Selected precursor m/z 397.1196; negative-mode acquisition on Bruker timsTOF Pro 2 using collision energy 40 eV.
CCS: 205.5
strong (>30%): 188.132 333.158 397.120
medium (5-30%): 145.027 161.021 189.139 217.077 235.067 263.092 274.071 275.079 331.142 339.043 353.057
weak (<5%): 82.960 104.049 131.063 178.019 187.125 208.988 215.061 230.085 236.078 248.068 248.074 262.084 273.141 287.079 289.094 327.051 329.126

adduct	[M-H]-
formula	C19H21F3N2O2S
smiles	CCCCN1Cc2ccc(NS(=O)(=O)c3ccccc3C(F)(F)F)cc2C1
name	N-(2-butyl-2,3-dihydro-1H-isoindol-5-yl)-2-(trifluoromethyl)benzene-1-sulfonamide
